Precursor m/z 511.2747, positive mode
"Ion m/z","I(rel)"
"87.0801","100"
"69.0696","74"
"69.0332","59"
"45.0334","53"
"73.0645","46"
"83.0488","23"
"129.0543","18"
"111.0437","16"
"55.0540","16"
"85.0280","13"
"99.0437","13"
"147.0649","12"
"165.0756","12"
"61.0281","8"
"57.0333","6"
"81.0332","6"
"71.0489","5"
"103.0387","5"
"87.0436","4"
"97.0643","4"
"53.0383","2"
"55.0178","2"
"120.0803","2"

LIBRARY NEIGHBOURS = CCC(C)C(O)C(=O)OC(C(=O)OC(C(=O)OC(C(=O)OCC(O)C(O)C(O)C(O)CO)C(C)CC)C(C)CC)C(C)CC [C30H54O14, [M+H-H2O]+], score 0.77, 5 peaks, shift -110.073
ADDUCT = [M+H]+
FORMULA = C23H42O12
PRECURSOR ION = C23H43O12+
FRAGMENTS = 129.0543 C6H9O3+; 111.0437 C6H7O2+; 87.0801 C5H11O+; 83.0488 C5H7O+; 73.0645 C4H9O+; 69.0696 C5H9+; 69.0332 C4H5O+; 45.0334 C2H5O+
CLASS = Peptidomimetics / Depsipeptides
SMILES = CCC(C)C(O)C(=O)OC(C(=O)OC(C(=O)OCC(O)C(O)C(O)C(O)CO)C(C)CC)C(C)C
INSTRUMENT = Orbitrap ID-X
COLLISION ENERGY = 60% (normalized)
